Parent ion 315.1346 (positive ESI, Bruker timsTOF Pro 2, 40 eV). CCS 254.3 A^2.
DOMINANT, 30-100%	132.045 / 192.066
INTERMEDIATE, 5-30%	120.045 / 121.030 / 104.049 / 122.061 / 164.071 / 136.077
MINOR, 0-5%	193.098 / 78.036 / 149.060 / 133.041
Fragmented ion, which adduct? [M+H]+
Molecular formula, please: C17H18N2O4
Identify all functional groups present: amide; methoxy; benzene ring
Structure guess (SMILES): COCC(=O)Nc1ccc(C(=O)Nc2ccc(OC)cc2)cc1
